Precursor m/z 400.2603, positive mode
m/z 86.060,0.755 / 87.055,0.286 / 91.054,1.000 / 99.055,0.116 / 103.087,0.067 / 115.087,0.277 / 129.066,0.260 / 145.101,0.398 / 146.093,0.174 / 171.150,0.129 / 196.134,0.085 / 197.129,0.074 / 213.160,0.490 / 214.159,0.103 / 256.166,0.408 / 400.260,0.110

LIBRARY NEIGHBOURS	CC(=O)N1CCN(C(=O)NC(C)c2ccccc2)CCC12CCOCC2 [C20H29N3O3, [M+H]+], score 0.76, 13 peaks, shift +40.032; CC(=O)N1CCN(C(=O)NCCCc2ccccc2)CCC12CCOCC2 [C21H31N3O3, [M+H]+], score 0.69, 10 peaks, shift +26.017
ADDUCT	[M+H]+
FORMULA	C23H33N3O3
FRAGMENTS	256.166 C12H22N3O3+, 213.160 C11H21N2O2+, 145.101 C11H13+, 129.066 C5H9N2O2+, 115.087 C5H11N2O+, 91.054 C7H7+, 87.055 C3H7N2O+, 86.060 C4H8NO+
NAME	7-acetyl-N-[cyclobutyl(phenyl)methyl]-3-oxa-7,10-diazaspiro[5.6]dodecane-10-carboxamide
SMILES	CC(=O)N1CCN(C(=O)NC(c2ccccc2)C2CCC2)CCC12CCOCC2
INSTRUMENT	Bruker timsTOF Pro 2
COLLISION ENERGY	20/40/60 eV combined
CCS	192.9
